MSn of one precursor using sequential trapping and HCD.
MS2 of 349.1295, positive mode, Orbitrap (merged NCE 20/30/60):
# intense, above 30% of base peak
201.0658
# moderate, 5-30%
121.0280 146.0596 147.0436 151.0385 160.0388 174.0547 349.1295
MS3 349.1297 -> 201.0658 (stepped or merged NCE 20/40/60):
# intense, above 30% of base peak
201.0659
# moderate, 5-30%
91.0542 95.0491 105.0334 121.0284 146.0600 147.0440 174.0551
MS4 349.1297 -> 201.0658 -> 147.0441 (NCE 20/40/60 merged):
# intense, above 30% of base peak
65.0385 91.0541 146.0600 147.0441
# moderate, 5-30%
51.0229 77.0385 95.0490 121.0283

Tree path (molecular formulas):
C19H17N4O3+ -(C8H8N2O)-> C11H9N2O2+ -(C2H2N2)-> C9H7O2+
1. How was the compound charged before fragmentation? [M+H]+
2. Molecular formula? C19H16N4O3
3. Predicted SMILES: Cn1cc(Oc2ccccc2C(=O)Nc2ccc3c(c2)CC(=O)N3)cn1
